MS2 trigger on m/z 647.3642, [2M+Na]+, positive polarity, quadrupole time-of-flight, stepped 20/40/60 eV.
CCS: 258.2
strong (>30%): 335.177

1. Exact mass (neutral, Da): 312.1871
2. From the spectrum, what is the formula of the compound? C16H28N2O2S
3. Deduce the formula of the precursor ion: C32H56N4NaO4S2+
